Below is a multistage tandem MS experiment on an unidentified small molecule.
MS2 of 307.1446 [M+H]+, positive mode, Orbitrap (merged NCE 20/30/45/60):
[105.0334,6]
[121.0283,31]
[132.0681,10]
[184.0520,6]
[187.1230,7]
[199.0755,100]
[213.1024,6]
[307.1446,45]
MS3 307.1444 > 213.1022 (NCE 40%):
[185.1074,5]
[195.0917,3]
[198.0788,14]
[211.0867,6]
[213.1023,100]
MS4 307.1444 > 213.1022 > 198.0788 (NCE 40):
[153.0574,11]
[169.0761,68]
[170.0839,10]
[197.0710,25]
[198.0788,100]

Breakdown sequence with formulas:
C19H19N2O2+ -(C6H6O)-> C13H13N2O+ -(CH3)-> C12H10N2O+
{"formula": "C19H18N2O2", "smiles": "Nc1ccccc1NC1=C2C(=O)c3ccccc3OC2CCC1"}
